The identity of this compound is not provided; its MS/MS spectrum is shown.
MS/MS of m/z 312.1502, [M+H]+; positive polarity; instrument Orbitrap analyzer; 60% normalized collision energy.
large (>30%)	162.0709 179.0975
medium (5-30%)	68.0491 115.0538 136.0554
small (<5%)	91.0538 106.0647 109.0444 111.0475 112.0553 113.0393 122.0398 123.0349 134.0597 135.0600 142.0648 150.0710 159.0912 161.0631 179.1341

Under [M+H]+, neutral M equals 312.1502 - 1.0073 = 311.1429 Da.
15 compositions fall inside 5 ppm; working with C18H18FN3O (-1.5 ppm; RDBE 11).
Fragment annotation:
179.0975 C10H12FN2+, loss of C8H7NO
162.0709 C10H9FN+, loss of C8H10N2O
142.0648 C10H8N+, loss of C8H11FN2O
68.0491 C4H6N+, loss of C14H13FN2O
The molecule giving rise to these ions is Cc1cccc(NC(=O)N(C2=NCCC2)c2cccc(F)c2)c1 (C18H18FN3O).
